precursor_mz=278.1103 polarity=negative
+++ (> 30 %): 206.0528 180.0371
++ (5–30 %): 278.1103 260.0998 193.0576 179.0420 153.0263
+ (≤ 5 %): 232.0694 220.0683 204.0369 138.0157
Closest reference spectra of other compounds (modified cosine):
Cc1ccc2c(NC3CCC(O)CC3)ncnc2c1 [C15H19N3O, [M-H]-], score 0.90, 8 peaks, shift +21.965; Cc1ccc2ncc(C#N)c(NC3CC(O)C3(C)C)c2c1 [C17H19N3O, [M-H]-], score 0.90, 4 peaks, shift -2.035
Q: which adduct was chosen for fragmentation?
[M-H]-
Elemental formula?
C14H15F2N3O
Major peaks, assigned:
260.0998 C14H12F2N3-, 206.0528 C10H6F2N3-, 193.0576 C10H7F2N2-, 180.0371 C8H4F2N3-, 179.0420 C9H5F2N2-
Assigned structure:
c1nc2cc(F)c(F)cc2nc1NC1CCC(O)CC1
Instrument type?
Orbitrap ID-X
Collision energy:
NCE 45
